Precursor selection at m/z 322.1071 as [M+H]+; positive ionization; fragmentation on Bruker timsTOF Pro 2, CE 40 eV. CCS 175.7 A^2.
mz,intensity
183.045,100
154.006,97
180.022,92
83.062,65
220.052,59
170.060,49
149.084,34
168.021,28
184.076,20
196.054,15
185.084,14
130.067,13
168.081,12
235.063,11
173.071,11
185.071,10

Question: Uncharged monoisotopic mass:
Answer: 321.0993
Question: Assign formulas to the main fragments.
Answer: 196.054 C10H11ClNO+, 180.022 C9H7ClNO+, 168.021 C8H7ClNO+, 154.006 C7H5ClNO+, 130.067 C9H8N+
Question: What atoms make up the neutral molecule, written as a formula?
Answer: C14H16ClN5O2
Question: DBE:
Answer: 9
Question: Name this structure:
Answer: 2-{4-[(8-chloro-2-methyl-3,4-dihydro-2H-1,4-benzoxazin-4-yl)methyl]-1H-1,2,3-triazol-1-yl}acetamide
Question: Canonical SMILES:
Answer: CC1CN(Cc2cn(CC(N)=O)nn2)c2cccc(Cl)c2O1
